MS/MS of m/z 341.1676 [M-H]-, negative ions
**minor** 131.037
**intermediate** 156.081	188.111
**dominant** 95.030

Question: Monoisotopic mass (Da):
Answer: 342.1744
Question: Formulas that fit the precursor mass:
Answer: C20H23FN2O2 (+1.5 ppm), C12H22N8O4 (-4.5 ppm), C15H29F2O4P (-6.7 ppm); 46 CHNOPSFCl formulas within 10 ppm
Question: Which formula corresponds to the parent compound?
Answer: C20H23FN2O2
Question: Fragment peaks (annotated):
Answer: 156.081 C11H10N-, 95.030 C6H4F-
Question: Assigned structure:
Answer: CC(C)(C)c1ccc(C(=O)NCC(=O)NCc2ccc(F)cc2)cc1
Question: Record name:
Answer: 2-[(4-tert-butylphenyl)formamido]-N-[(4-fluorophenyl)methyl]acetamide
Question: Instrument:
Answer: Bruker timsTOF Pro 2
Question: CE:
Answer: 60 eV
Question: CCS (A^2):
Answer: 192.1
